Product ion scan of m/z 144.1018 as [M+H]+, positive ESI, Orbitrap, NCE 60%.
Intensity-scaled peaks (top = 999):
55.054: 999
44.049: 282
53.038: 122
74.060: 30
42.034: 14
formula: C7H13NO2
fragments: 55.054 C4H7+, 53.038 C4H5+, 44.049 C2H6N+
groups: carboxylic acid; tertiary amine
smiles: CN(CC(=O)O)C1CCC1
